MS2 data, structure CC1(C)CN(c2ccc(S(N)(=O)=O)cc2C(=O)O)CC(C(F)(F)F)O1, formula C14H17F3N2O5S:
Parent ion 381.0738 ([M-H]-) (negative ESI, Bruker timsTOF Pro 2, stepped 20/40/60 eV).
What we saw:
77.9663 11
91.0008 31
92.0272 9
93.0354 11
108.0228 14
111.0069 27
155.9893 15
172.0079 35
183.0236 14
196.0079 10
212.0267 18
223.0551 14
224.0630 28
225.0706 18
267.0818 100
277.0658 22
297.0719 88
317.0782 18
337.0843 42
381.0757 21
Collision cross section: 184.2
